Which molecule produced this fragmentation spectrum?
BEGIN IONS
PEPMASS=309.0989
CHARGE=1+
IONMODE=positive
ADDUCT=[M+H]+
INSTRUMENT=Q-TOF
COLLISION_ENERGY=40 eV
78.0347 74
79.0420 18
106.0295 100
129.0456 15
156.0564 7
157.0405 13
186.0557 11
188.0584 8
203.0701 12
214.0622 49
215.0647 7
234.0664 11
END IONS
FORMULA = C16H12N4O3
SMILES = O=C(Nc1[nH]ncc1-c1ccc2c(c1)OCO2)c1cccnc1
